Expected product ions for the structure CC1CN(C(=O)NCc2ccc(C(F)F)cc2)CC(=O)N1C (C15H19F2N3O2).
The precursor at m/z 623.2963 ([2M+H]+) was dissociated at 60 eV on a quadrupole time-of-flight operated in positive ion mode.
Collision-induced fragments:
m/z (Th): 70.0665 72.0819 91.0551 99.0925 101.1076 127.0875 129.1028 130.1017 244.1449 249.1408
abundance: 2 4 2 4 36 100 62 2 8 2
